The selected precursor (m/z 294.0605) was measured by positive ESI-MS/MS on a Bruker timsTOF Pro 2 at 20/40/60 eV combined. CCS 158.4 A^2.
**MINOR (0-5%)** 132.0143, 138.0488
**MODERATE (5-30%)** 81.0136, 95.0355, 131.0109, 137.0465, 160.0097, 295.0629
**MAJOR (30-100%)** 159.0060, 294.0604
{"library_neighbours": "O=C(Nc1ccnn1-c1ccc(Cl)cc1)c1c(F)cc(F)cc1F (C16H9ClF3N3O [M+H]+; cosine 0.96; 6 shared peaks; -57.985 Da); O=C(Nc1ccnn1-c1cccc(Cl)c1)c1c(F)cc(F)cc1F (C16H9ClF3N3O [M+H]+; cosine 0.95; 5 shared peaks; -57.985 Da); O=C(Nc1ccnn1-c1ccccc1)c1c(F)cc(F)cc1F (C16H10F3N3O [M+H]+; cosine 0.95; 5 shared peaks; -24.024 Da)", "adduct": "[M+H]+", "neutral_mass": "293.0524", "candidate_formulas": "C14H10ClF2N3 (+0.3 ppm), C11H13F2NO4S (-0.4 ppm), C13H11NO7 (-1.1 ppm), C12H6F3N5O (+2.7 ppm); 51 CHNOPSFCl formulas within 10 ppm", "formula": "C12H6F3N5O", "smiles": "O=C(Nc1ccnc2ncnn12)c1c(F)cc(F)cc1F", "name": "2,4,6-trifluoro-N-{[1,2,4]triazolo[1,5-a]pyrimidin-7-yl}benzamide"}
